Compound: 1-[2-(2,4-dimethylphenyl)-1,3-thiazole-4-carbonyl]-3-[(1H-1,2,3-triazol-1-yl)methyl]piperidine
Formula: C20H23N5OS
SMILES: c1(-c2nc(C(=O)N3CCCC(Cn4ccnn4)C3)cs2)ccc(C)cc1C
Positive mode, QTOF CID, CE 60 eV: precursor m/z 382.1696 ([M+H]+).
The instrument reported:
ABUNDANT (30-100%):
188.0539 [C11H10NS+] 216.0488 [C12H10NOS+] 144.0819 161.0430 131.0737 173.0304 [C10H7NS+]
LESS ABUNDANT (5-30%):
128.0627 154.0661 130.0671 116.0508 155.0734 156.0816
